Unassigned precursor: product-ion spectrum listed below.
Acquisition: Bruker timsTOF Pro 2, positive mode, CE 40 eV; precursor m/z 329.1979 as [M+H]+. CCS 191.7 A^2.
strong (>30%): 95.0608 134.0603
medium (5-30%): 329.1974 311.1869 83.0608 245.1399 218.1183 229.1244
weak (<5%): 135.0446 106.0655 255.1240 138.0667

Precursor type [M+H]+; M(neutral) = 329.1979 - 1.0073 = 328.1906 Da.
29 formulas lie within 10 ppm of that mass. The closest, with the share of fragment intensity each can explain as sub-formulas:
C18H24N4O2 +2.1 ppm, 100%
C16H29N2O3P -2.9 ppm, 94%
C13H25ClN8 +4.7 ppm, 93%
C11H21FN10O +6.8 ppm, 100%
Tie-break: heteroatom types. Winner C18H24N4O2 (+2.1 ppm, RDBE 9); runner-up C11H21FN10O needs more element kinds.
Explained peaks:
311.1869 C18H23N4O+, loss of water (H2O)
245.1399 C13H17N4O+, loss of C5H8O
218.1183 C13H16NO2+, loss of C5H9N3
134.0603 C8H8NO+, loss of C10H17N3O
95.0608 C5H7N2+, loss of C13H18N2O2
83.0608 C4H7N2+, loss of C14H18N2O2
Suggested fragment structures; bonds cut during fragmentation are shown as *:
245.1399 *Nc1ccc(C(=O)NCc2cncn2C)cc1C
218.1183 *C(=O)c1ccc(NC(=O)CC(C)C)c(C)c1
95.0608 *Cc1cncn1C
83.0608 *c1cncn1C
Best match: 3-methyl-N-[(1-methyl-1H-imidazol-5-yl)methyl]-4-(3-methylbutanamido)benzamide (C18H24N4O2), SMILES c1(C)cc(C(=O)NCc2cncn2C)ccc1NC(=O)CC(C)C
